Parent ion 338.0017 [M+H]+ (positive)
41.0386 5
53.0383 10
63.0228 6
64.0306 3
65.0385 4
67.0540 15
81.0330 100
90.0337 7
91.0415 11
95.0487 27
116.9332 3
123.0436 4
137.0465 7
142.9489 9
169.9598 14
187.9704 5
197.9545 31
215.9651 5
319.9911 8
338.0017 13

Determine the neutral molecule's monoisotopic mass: 336.9950. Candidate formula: C14H12BrNO4. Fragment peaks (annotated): 197.9545 C7H5BrNO+; 95.0487 C6H7O+; 81.0330 C5H5O+. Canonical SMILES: O=C(CCc1ccco1)Nc1cc(Br)cc(C(=O)O)c1. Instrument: Orbitrap ID-X, MSn scans merged into one pseudo-MS2. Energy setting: merged NCE 20/30/40/60.
